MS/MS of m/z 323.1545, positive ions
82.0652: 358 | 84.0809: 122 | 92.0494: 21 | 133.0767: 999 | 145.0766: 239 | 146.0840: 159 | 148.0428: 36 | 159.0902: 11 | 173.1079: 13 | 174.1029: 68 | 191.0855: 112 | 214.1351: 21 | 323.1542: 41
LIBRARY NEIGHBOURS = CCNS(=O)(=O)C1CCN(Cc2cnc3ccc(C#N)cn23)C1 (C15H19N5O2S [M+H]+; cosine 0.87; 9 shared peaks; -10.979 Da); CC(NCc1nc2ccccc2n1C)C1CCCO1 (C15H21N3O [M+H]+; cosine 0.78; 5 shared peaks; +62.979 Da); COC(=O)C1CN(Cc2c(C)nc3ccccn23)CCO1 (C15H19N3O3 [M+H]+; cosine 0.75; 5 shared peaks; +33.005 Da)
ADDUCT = [M+H]+
NEUTRAL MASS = 322.1463
FORMULA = C15H22N4O2S
FRAGMENTS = 174.1029 C10H12N3+, 148.0428 C5H10NO2S+, 146.0840 C9H10N2+, 145.0766 C9H9N2+, 133.0767 C8H9N2+, 84.0809 C5H10N+, 82.0652 C5H8N+
SMILES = CCNS(=O)(=O)C1CCN(Cc2cnc3c(C)cccn23)C1
INSTRUMENT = Bruker timsTOF Pro 2
COLLISION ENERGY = 40 eV
CCS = 172.0
